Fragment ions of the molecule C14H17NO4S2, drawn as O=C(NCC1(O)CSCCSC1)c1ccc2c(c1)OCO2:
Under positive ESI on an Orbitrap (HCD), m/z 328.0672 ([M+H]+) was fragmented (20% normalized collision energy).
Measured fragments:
70.065 4
145.014 100
149.023 74
310.057 66
